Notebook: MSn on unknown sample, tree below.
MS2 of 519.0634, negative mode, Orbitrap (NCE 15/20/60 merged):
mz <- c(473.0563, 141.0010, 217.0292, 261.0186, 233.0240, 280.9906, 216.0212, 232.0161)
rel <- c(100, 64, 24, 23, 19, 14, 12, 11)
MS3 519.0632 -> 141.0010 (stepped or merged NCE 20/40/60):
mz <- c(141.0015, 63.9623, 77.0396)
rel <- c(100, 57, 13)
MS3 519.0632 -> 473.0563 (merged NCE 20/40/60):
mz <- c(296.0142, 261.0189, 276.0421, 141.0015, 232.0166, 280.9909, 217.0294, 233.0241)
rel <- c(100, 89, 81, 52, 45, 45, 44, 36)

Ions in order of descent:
C23H20ClN2O8S- -(C17H15ClN2O6)-> C6H5O2S-
C23H20ClN2O8S- -(CH2O2)-> C22H18ClN2O6S-
Precursor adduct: [M+HCOO]-
Write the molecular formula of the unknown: C22H19ClN2O6S
Structural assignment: S(=O)(=O)(c1ccccc1)N(CC(=O)Nc1ccc2c(c1)OCO2)c1cc(Cl)ccc1OC
